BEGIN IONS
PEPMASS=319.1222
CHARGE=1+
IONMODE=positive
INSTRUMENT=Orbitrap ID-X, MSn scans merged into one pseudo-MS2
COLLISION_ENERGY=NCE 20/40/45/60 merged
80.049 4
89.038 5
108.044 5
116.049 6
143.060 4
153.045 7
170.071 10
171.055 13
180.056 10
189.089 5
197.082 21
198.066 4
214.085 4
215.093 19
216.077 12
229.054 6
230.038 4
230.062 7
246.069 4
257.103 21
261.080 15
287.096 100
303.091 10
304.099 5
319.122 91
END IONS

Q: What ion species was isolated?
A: [M+H]+
Q: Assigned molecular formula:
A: C15H18N4O2S
Q: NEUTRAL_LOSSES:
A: CH4O (methanol) to 287.096
Q: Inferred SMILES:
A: COc1ccc(NC(C)=O)cc1Nc1nc(SC)ncc1C
Q: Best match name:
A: N-(4-methoxy-3-{[5-methyl-2-(methylsulfanyl)pyrimidin-4-yl]amino}phenyl)acetamide
